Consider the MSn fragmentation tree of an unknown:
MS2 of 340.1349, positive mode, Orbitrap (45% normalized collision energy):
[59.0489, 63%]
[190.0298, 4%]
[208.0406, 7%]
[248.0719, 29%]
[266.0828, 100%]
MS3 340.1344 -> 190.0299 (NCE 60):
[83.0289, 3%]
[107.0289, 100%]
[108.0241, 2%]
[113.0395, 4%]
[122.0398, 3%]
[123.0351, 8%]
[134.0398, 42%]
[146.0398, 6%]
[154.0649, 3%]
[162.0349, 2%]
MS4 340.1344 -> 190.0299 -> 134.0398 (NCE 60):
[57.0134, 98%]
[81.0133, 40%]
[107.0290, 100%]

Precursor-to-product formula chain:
C20H19FNO3+ -(C10H14O)-> C10H5FNO2+ -(C2O2)-> C8H5FN+
Q: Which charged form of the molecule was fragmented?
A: [M+H]+
Q: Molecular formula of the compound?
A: C20H18FNO3
Q: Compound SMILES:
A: COCCn1cc(C(=O)c2ccc(C)cc2)c(=O)c2cc(F)ccc21
